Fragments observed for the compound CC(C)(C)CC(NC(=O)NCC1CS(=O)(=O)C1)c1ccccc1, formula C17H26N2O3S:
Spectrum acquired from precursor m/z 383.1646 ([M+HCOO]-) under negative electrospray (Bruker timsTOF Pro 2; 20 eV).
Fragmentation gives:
M/Z,Relative intensity
383.1653,15
337.1594,100
307.1487,3
273.1966,12
219.1498,13
202.1235,5
134.0278,21
CCS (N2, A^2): 205.4
